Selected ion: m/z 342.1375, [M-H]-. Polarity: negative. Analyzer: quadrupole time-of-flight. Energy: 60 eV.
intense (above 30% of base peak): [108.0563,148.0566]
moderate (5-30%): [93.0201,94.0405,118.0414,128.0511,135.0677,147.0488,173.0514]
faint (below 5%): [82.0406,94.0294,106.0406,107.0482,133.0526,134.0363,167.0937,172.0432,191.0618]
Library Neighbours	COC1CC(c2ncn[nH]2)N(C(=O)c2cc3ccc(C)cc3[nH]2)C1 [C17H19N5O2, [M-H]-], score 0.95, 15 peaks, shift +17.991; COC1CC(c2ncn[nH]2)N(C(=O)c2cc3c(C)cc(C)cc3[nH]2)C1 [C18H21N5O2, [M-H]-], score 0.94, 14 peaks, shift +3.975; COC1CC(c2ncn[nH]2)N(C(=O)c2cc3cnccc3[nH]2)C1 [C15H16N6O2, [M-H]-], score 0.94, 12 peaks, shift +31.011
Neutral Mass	343.1445
Formula	C17H18FN5O2
Precursor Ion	C17H17FN5O2-
Fragments	173.0514 C10H6FN2-; 148.0566 C9H7FN-; 147.0488 C9H6FN-; 135.0677 C6H7N4-; 118.0414 C6H4N3-; 108.0563 C5H6N3-; 94.0405 C4H4N3-; 93.0201 C3HN4-
Smiles	COC1CC(c2ncn[nH]2)N(C(=O)c2cc3c(C)cc(F)cc3[nH]2)C1
